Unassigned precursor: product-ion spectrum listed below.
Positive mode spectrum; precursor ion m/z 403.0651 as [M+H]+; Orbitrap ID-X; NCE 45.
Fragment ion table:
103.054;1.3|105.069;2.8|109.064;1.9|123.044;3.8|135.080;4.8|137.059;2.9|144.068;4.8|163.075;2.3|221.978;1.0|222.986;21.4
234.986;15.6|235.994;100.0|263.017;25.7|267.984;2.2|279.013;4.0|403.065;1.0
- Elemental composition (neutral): C19H19BrN2O3
- 2D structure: COc1ccc(OCC(O)Cn2cnc(-c3ccc(Br)cc3)c2)cc1
- What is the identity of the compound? 1-[4-(4-Bromo-phenyl)-imidazol-1-yl]-3-(4-methoxy-phenoxy)-propan-2-ol
